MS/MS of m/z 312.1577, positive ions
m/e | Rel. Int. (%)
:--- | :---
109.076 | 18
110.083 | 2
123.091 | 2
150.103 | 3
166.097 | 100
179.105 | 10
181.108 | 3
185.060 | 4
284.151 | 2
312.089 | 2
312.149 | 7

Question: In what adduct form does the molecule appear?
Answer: [M+H]+
Question: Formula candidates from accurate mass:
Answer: C14H30ClNS2 (-1.3 ppm), C13H22N5O2P (-2.2 ppm), C17H20F3NO (+2.3 ppm), C15H17N7O (+3.1 ppm), C11H22FN3O6 (+3.7 ppm); 16 CHNOPSFCl formulas within 5 ppm
Question: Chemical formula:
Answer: C15H17N7O
Question: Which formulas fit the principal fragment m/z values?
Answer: 166.097 C8H12N3O+; 109.076 C6H9N2+
Question: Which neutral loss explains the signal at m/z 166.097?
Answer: C7H6N4
Question: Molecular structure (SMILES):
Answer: n1(-c2ccccc2)nnc(C(=O)NCCn2nc(C)cc2C)n1
Question: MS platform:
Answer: Orbitrap ID-X
Question: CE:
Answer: 30% (normalized)
